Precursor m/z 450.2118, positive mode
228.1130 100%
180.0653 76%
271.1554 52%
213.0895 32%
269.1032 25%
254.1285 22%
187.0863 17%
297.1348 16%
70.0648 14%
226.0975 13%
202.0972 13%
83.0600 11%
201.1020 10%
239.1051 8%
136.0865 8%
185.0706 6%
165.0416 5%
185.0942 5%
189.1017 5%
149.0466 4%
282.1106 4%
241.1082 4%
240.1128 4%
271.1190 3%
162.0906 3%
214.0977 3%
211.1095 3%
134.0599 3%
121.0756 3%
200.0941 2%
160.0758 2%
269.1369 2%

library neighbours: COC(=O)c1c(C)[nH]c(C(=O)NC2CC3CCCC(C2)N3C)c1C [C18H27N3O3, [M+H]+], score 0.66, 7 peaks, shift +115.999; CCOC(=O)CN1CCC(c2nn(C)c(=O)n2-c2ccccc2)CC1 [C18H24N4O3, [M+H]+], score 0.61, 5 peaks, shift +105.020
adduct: [M+H]+
neutral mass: 449.2063
formula: C24H27N5O4
smiles: COc1ccc(-c2ccc(N3CCN(C(=O)Nc4cc(OC)cc(OC)c4)CC3)nn2)cc1
instrument: Orbitrap ID-X
collision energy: NCE 60
